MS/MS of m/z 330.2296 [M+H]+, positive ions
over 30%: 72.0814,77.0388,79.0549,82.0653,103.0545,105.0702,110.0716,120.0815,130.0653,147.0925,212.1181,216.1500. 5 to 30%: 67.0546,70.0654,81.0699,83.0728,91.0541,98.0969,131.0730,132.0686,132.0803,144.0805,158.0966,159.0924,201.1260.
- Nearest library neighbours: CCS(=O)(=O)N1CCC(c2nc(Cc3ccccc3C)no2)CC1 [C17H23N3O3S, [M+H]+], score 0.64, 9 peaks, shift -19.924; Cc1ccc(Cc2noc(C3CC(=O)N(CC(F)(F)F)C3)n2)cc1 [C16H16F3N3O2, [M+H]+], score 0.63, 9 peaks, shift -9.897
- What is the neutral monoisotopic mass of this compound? 329.2216
- Formula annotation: C18H27N5O
- Fragment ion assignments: 120.0815 C8H10N+, 105.0702 C8H9+, 103.0545 C8H7+
- Telltale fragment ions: 77.0388 = phenyl
- Output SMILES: Cc1cccc(C)c1-n1nnnc1CNC1CC(C)(C)OC1(C)C
- Instrument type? Bruker timsTOF Pro 2
- Collision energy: 60 eV
- CCS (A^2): 178.3
